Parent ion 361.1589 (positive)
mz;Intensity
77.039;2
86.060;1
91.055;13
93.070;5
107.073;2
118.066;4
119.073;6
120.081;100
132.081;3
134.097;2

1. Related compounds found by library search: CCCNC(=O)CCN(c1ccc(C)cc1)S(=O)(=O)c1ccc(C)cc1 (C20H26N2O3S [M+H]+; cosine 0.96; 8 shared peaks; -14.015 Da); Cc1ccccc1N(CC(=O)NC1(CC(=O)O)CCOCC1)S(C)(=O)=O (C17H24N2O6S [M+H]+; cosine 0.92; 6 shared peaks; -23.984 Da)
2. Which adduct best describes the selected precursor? [M+H]+
3. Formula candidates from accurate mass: C19H24N2O3S (+2.4 ppm), C14H30FO5PS (-5.4 ppm), C21H25ClO3 (+6.7 ppm), C16H26Cl2N4O (+9.0 ppm); 86 CHNOPSFCl formulas within 10 ppm
4. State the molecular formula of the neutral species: C19H24N2O3S
5. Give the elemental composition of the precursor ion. C19H25N2O3S+
6. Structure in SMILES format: CCCNC(=O)CCN(c1ccc(C)cc1)S(=O)(=O)c1ccccc1
7. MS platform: Bruker timsTOF Pro 2
8. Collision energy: 60 eV
9. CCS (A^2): 185.5
